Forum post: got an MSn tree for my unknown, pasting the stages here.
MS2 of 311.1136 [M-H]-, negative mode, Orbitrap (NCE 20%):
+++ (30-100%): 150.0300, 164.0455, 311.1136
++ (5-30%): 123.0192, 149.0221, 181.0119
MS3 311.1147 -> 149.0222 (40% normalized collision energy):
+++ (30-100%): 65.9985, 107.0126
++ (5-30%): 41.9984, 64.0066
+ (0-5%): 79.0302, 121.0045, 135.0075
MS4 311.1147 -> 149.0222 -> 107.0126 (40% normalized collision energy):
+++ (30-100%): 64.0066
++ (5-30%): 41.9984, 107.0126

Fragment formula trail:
C16H15N4O3- -(C10H12NO)-> C6H3N3O2- -(C2H2O)-> C4HN3O-
{"formula": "C16H16N4O3", "smiles": "CCc1ccc(NC(=O)Cn2cnc3onc(C)c3c2=O)cc1", "name": "N-(4-ETHYLPHENYL)-2-{3-METHYL-4-OXO-4H,5H-[1,2]OXAZOLO[5,4-D]PYRIMIDIN-5-YL}ACETAMIDE"}
